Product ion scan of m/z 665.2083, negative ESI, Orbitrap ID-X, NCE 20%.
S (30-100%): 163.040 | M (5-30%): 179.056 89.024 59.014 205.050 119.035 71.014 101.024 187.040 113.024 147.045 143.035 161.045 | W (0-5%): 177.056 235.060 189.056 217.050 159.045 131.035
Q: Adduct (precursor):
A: [M+HCOO]-
Q: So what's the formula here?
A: C30H36O14
Q: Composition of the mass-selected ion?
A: C31H37O16-
Q: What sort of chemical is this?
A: Lipids and lipid-like molecules > Prenol lipids > Terpene glycosides
Q: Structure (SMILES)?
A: C(=O)(C=Cc1ccccc1)OC1C(OC23C=COC(OC4OC(CO)C(O)C(O)C4O)C2C(C)=CC3=O)OC(C)C(O)C1O
